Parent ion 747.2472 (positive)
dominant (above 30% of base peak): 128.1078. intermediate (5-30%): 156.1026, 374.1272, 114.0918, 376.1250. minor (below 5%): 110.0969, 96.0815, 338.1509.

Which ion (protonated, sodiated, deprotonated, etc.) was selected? [2M+H]+. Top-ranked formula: C19H20ClN3O3. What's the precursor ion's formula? C38H41Cl2N6O6+. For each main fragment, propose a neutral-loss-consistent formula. 374.1272 C19H21ClN3O3+, 156.1026 C8H14NO2+, 128.1078 C7H14NO+, 114.0918 C6H12NO+. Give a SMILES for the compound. Cc1cc(Cl)c2c(c1)c(=O)c(C#N)cn2CC(=O)N1CC(C)OC(C)C1. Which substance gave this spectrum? 8-chloro-1-[2-(2,6-dimethylmorpholin-4-yl)-2-oxoethyl]-6-methyl-4-oxo-1,4-dihydroquinoline-3-carbonitrile. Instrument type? Bruker timsTOF Pro 2. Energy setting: 60 eV. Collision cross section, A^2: 274.0.
